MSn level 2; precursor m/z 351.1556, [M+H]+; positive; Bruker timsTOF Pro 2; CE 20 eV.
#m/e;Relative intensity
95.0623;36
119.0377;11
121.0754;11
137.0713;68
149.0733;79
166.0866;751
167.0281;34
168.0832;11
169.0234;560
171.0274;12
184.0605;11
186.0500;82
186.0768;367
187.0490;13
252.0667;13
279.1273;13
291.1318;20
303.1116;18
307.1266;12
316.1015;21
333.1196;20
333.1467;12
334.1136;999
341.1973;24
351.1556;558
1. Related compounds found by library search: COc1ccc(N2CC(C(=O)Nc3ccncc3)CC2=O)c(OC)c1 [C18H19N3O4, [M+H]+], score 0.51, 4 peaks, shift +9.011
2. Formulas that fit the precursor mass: C17H22N2O6 (+1.5 ppm), C10H19FN8O5 (+5.9 ppm), C12H20F2N6O4 (-8.8 ppm); 73 CHNOPSFCl formulas within 10 ppm
3. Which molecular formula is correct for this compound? C17H22N2O6
4. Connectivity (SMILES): O(C)c1cc(OC)cc(N2CC(C(=O)N(C)CCC(=O)O)CC2=O)c1
